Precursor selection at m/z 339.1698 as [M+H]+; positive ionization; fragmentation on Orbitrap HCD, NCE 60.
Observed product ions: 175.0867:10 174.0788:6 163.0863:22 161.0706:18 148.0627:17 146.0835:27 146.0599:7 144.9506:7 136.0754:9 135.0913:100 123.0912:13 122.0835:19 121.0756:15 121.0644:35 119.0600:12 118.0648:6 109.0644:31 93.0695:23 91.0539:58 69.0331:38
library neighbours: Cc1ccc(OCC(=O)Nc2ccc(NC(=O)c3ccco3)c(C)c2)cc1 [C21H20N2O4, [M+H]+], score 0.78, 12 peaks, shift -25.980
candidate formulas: C15H23ClN6O (+1.0 ppm), C20H22N2O3 (-1.5 ppm), C14H28Cl2N4O (-4.4 ppm); 24 CHNOPSFCl formulas within 5 ppm
formula: C20H22N2O3
fragments: 135.0913 C8H11N2+; 121.0644 C8H9O+; 109.0644 C7H9O+; 91.0539 C7H7+; 69.0331 C4H5O+
smiles: Cc1cccc(OCC(=O)Nc2cccc(NC(=O)C3CC3)c2C)c1
